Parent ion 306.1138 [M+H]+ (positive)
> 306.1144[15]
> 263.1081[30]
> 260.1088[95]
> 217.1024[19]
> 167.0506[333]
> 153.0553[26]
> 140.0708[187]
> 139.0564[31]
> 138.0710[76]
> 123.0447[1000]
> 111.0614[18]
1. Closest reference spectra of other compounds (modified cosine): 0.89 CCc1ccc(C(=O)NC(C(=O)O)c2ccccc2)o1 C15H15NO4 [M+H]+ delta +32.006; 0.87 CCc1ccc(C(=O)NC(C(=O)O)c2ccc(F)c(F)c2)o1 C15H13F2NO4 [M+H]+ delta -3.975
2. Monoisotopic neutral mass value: 305.1063
3. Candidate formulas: C16H16FNO4 (+0.6 ppm), C8H20FN3O6S (+2.7 ppm), C10H20N5O2PS (-3.3 ppm), C17H17F2NS (+5.1 ppm), C16H19NO3S (-6.7 ppm); 44 CHNOPSFCl formulas within 10 ppm
4. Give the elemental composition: C16H16FNO4
5. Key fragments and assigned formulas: 260.1088 C15H15FNO2+; 167.0506 C9H8FO2+; 140.0708 C7H10NO2+
6. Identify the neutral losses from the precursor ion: CH2O2 (formic acid (or H2O + CO)) to 260.1088
7. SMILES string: Cc1cc(C)c(C(=O)NC(C(=O)O)c2ccc(F)c(C)c2)o1
8. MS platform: Bruker timsTOF Pro 2
9. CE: 20 eV
10. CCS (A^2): 244.0
